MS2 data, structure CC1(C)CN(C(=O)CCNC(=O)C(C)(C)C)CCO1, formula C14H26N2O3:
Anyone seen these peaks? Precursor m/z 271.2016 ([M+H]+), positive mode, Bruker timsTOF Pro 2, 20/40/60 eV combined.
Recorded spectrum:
intense (over 30%):
116.107, 156.102, 170.118, 271.202
moderate (5 to 30%):
114.092
faint (up to 5%):
85.065, 98.097, 102.092, 152.107, 253.191
Collision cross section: 167.6
